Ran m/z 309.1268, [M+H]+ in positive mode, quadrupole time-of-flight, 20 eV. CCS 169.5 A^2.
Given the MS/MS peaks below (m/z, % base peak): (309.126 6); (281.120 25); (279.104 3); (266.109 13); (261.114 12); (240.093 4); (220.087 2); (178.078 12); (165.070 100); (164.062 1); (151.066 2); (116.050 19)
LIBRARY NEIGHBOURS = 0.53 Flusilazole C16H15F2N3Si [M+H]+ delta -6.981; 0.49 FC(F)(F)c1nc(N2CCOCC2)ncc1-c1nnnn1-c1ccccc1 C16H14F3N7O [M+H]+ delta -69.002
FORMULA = C16H13FN6
FRAGMENTS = 116.050 C8H6N+
RDBE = 13
SMILES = Cc1nnnn1-c1cc(NCc2cccc(C#N)c2)ccc1F
